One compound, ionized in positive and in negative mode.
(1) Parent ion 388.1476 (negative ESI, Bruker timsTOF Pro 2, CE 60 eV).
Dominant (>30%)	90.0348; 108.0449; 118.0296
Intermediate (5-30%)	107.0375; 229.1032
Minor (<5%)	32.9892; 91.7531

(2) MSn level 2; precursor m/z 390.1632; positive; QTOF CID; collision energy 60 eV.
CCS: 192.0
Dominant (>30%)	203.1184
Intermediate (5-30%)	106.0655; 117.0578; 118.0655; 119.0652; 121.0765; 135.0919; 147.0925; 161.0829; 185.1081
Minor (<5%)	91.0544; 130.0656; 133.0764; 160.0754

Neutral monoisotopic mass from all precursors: 389.1549 from 388.1476 as [M-H]-, 389.1559 from 390.1632 as [M+H]+.
1. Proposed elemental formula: C20H21F2N3O3
2. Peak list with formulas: from the [M-H]- precursor, 118.0296 C7H4NO-, 108.0449 C6H6NO-, 107.0375 C6H5NO-, 90.0348 C6H4N-
3. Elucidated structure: C1CCC(=O)N1c1cccc(NC(C)C(=O)Nc2ccccc2OC(F)F)c1
